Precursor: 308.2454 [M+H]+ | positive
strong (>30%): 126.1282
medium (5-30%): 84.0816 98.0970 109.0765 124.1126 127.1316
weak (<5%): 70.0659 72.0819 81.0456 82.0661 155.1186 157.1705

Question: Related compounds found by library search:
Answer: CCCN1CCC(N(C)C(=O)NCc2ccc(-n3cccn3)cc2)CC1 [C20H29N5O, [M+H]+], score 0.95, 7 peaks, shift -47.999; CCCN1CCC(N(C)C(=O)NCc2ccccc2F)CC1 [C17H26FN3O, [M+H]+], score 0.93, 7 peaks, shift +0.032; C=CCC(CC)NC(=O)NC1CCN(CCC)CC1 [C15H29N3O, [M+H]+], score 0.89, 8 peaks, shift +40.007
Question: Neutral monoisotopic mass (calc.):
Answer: 307.2372
Question: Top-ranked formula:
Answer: C16H29N5O
Question: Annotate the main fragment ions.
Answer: 126.1282 C8H16N+; 124.1126 C8H14N+; 109.0765 C6H9N2+; 98.0970 C6H12N+; 84.0816 C5H10N+
Question: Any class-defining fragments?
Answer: 84.0816 = tetrahydropyridinium (piperidine type)
Question: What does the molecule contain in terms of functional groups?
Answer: tertiary amine, urea, piperidine, pyrazole
Question: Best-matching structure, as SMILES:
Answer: CCCN1CCC(N(C)C(=O)NCc2ccn(CC)n2)CC1
Question: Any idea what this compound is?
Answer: 3-[(1-ethyl-1H-pyrazol-3-yl)methyl]-1-methyl-1-(1-propylpiperidin-4-yl)urea
Question: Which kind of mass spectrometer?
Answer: Bruker timsTOF Pro 2
Question: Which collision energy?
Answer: 40 eV
Question: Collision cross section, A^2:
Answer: 178.9
